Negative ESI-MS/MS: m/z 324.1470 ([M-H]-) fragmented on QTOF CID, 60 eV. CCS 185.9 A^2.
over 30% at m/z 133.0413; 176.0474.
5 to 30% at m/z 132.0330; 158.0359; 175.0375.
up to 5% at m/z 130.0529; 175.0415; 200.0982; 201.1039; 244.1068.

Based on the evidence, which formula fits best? C17H19N5O2. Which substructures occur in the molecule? amide, benzene ring, imidazole, pyrazole. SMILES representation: O=C(NCc1cc[nH]n1)c1ccc2c(c1)[nH]c(=O)n2C1CCCC1. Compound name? 1-cyclopentyl-2-oxo-N-[(1H-pyrazol-3-yl)methyl]-2,3-dihydro-1H-1,3-benzodiazole-5-carboxamide.
